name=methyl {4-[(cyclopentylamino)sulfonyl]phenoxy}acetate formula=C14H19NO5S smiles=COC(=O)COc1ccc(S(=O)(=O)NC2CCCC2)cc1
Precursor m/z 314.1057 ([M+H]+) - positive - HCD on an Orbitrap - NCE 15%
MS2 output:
167.0700:4[C9H11O3+] 186.0220:46[C7H8NO3S+] 229.0168:72[C9H9O5S+] 246.0433:100[C9H12NO5S+]
